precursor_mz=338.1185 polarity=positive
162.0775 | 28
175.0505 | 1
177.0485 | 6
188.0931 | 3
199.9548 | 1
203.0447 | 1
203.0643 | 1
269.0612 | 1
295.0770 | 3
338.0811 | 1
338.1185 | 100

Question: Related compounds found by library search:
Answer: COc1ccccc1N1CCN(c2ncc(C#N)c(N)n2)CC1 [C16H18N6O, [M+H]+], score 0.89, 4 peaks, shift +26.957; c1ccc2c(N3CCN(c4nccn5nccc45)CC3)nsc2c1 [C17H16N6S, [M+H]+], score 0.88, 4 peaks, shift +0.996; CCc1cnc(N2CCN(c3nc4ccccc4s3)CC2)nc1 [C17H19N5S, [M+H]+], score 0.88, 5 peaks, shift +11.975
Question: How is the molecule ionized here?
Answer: [M+H]+
Question: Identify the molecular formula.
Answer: C16H15N7S
Question: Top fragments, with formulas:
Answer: 177.0485 C9H9N2S+, 162.0775 C7H8N5+
Question: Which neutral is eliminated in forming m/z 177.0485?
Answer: C7H7N5
Question: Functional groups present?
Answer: benzene ring, piperazine, imidazole, thiazole, pyrimidine
Question: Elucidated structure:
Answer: C1CN(c2ncnc3nc[nH]c23)CCN1c1nc2ccccc2s1
Question: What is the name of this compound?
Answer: 6-[4-(1,3-benzothiazol-2-yl)piperazin-1-yl]-9H-purine
Question: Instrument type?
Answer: Orbitrap ID-X
Question: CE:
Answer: NCE 20
